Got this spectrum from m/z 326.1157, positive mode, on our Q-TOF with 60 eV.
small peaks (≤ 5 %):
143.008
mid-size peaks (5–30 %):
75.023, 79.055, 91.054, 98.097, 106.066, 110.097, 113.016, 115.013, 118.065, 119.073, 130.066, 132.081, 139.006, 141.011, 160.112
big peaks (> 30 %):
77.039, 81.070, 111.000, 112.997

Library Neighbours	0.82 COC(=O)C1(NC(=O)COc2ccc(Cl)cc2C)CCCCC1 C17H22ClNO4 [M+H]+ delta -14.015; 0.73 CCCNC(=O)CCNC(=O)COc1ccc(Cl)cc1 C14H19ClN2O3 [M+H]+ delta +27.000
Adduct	[M+H]+
Formula	C16H20ClNO4
Groups	ester, amide, methoxy, benzene ring, aryl chloride
Smiles	c1cc(Cl)ccc1OCC(=O)NC1(C(=O)OC)CCCCC1
